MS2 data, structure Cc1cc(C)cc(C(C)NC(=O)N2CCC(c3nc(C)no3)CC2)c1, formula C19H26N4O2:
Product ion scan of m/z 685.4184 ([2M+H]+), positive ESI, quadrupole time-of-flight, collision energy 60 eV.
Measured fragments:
BIG PEAKS (> 30 %) | 133.101, 194.093
MID-SIZE PEAKS (5–30 %) | 131.085, 151.087, 168.113, 211.121
SMALL PEAKS (≤ 5 %) | 84.080, 95.073, 112.075
